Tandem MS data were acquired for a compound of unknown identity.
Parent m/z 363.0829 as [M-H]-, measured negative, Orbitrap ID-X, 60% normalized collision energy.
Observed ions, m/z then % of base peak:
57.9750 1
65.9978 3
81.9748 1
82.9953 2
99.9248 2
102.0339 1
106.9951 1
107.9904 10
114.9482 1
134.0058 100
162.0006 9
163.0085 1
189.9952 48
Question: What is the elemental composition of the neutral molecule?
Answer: C17H20N2O3S2
Question: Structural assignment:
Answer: CCOC(=O)c1c(-c2ccco2)csc1NC(=S)NC1CCCC1
